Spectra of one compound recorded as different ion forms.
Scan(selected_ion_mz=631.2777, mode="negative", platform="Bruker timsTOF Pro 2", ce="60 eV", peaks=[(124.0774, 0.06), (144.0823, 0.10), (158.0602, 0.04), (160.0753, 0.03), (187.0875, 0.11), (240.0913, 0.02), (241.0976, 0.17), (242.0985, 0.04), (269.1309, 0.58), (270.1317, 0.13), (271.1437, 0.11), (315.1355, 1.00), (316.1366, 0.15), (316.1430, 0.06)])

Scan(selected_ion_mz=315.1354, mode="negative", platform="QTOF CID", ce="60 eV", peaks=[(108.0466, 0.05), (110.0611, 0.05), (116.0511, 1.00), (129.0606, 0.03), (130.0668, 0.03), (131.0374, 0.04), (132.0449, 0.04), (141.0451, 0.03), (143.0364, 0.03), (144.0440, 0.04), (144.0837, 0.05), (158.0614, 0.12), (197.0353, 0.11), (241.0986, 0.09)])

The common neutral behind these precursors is 316.1425 from 631.2777 as [2M-H]-, 316.1427 from 315.1354 as [M-H]-.
Formula	C17H20N2O4
Fragments	from the [M-H]- precursor, 241.0986 C14H13N2O2-, 197.0353 C11H5N2O2-, 158.0614 C10H8NO-, 116.0511 C8H6N-, 110.0611 C6H8NO-
Smiles	c1cccc2c1c(C(=O)N1CCCC(O)(C(=O)O)C1)cn2CC
